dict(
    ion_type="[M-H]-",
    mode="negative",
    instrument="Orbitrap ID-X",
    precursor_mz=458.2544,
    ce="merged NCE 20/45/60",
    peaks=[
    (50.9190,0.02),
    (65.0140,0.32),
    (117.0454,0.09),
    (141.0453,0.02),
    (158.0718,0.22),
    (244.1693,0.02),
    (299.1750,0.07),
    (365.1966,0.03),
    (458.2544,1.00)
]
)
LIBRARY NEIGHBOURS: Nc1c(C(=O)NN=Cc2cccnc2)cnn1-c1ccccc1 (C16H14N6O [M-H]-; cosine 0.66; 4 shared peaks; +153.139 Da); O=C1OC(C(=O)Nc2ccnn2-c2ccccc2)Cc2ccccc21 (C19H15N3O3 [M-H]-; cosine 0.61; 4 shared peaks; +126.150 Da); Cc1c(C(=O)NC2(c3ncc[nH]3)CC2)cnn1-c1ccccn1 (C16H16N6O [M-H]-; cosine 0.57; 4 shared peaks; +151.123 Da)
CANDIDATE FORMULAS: C19H40ClF2N5OS (+1.4 ppm), C16H39Cl2N9O2 (+2.8 ppm), C23H38FNO7 (-3.4 ppm), C19H43ClFN5S2 (-3.4 ppm), C27H33N5O2 (-3.8 ppm); 47 CHNOPSFCl formulas within 5 ppm
FORMULA: C27H33N5O2
CLASS: Azoles / Pyrazoles
SMILES: Nc1c(C(=O)NCc2ccc(C(=O)NCCCC3CCCCC3)cc2)cnn1-c1ccccc1
